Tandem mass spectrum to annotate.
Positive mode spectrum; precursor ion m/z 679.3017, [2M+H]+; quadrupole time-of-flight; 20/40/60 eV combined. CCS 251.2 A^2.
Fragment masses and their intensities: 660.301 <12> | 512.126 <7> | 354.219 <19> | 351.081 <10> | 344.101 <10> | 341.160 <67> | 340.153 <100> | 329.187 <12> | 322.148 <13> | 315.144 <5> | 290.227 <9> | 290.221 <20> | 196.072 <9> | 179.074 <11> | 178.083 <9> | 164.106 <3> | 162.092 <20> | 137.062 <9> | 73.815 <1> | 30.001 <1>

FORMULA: C20H21NO4
SMILES: COc1cccc(C(CC(=O)O)NC(=O)C2CCc3ccccc32)c1
NAME: 3-[(2,3-dihydro-1H-inden-1-yl)formamido]-3-(3-methoxyphenyl)propanoic acid
